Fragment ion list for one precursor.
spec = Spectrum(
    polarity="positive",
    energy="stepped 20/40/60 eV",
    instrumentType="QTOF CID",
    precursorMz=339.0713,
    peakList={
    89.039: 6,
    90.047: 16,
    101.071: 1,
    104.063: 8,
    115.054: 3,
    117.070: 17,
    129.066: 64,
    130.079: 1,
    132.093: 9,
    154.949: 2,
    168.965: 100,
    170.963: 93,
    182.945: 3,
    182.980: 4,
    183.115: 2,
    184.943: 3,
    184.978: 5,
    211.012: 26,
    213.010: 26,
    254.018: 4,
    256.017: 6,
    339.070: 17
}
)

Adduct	[M+H]+
Neutral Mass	338.0630
Formula	C15H19BrN2O2
Groups	amide, benzene ring, aryl bromide
Smiles	C1(NC(=O)C(=O)NCC(C)(C)c2ccc(Br)cc2)CC1
